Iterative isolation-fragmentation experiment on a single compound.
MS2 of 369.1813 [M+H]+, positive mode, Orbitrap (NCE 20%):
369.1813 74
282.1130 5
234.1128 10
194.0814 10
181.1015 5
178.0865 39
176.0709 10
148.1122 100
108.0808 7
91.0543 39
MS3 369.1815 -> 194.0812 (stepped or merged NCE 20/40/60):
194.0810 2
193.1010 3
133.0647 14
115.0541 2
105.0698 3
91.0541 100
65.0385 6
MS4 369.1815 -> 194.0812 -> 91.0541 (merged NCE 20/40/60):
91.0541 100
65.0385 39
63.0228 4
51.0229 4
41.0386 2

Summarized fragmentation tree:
C21H25N2O4+ -(C11H13NO)-> C10H12NO3+ -(C3H5NO3)-> C7H7+
Formula: C21H24N2O4
Class: Organic oxygen compounds > Organooxygen compounds > Ethers
Smiles: CC1(C)OC(C(=O)NCc2ccccc2)C(C(=O)NCc2ccccc2)O1
